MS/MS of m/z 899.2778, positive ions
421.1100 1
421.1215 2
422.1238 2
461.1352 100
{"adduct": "[2M+Na]+", "neutral_mass": "438.1450", "formula": "C19H21F3N6OS", "instrument": "Bruker timsTOF Pro 2", "collision_energy": "20/40/60 eV combined", "ccs": "263.1"}
